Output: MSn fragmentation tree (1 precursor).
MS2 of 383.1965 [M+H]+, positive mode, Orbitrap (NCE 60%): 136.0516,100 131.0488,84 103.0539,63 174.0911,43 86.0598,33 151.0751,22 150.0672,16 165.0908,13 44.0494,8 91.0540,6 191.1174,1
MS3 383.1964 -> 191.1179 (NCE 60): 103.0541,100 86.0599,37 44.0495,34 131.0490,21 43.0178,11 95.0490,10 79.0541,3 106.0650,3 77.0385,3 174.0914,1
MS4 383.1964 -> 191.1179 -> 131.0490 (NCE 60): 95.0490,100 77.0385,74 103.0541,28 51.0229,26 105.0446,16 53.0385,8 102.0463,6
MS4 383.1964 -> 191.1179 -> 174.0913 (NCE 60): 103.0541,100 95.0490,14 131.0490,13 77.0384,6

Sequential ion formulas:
C22H27N2O4+ -(C11H12O3)-> C11H15N2O+ -(C2H8N2)-> C9H7O+
C22H27N2O4+ -(C11H12O3)-> C11H15N2O+ -(H3N)-> C11H12NO+
Question: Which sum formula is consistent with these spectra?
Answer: C22H26N2O4
Question: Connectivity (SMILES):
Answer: COc1cccc(CCC(=O)N2CCNC(=O)CC2c2ccccc2)c1OC
